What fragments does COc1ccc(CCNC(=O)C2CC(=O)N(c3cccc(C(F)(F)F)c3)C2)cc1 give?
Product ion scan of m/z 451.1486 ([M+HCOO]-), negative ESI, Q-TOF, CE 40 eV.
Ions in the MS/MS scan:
70.029 2
98.025 33
199.064 2
204.104 4
214.088 6
232.098 100
CCS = 201.0
